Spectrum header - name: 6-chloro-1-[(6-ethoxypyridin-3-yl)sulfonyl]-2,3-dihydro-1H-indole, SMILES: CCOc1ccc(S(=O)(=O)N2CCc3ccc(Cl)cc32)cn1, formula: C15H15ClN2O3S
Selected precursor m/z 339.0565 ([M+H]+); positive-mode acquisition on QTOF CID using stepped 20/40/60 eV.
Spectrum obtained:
76.0186 2 [C5H2N+]
77.0261 7 [C5H3N+]
95.0367 75
112.0394 3
117.0577 20 [C8H7N+]
123.0684 25
152.0266 54 [C8H7ClN+]
153.0342 49
160.0068 44 [C5H6NO3S+]
188.0383 12 [C7H10NO3S+]
311.0259 75 [C13H12ClN2O3S+]
339.0574 100 [C15H16ClN2O3S+]
